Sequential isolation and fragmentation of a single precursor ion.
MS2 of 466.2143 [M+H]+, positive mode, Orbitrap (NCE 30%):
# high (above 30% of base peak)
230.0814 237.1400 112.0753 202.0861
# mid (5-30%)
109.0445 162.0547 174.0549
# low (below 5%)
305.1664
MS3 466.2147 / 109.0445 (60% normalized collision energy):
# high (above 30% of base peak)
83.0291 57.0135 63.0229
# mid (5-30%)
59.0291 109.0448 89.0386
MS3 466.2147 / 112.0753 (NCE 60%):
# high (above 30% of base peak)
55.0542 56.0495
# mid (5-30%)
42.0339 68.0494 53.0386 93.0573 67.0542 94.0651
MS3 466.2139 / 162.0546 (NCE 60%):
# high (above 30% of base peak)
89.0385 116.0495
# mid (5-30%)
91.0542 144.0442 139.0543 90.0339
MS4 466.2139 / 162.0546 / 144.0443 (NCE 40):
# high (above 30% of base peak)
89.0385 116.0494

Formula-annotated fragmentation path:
C26H29FN3O4+, minus C19H23N3O4 gives C7H6F+
C26H29FN3O4+, minus C20H19FN2O3 gives C6H10NO+
C26H29FN3O4+, minus C17H21FN2O2 gives C9H8NO2+, minus H2O gives C9H6NO+
{"formula": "C26H28FN3O4", "smiles": "Cc1ccc2c(c1)C(=O)N(CCCC(=O)N1CCC(C(=O)NCc3ccc(F)cc3)CC1)C2=O"}
